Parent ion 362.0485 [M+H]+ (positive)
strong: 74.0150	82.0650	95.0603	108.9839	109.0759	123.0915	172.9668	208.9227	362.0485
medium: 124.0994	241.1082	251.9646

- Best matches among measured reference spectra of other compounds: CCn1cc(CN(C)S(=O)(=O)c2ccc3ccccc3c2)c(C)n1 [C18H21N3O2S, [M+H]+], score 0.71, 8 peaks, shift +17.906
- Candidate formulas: C9H7F3N9O2P (-0.1 ppm), C12H10ClF6N3O (-1.2 ppm), C14H17Cl2N3O2S (-1.7 ppm), C9H13F6NO5S (-1.8 ppm), C10H9F2N7O4S (+2.1 ppm); 67 CHNOPSFCl formulas within 5 ppm
- Formula: C14H17Cl2N3O2S
- Equivalents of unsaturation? 7
- Functional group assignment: sulfonamide; benzene ring; pyrazole; aryl chloride
- Candidate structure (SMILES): CCn1ncc(CN(C)S(=O)(=O)c2cc(Cl)ccc2Cl)c1C
- Record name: 2,5-dichloro-N-[(1-ethyl-5-methyl-1H-pyrazol-4-yl)methyl]-N-methylbenzenesulfonamide
- Instrument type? Orbitrap ID-X, MSn scans merged into one pseudo-MS2
- Which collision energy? merged NCE 20/30/40/45/60
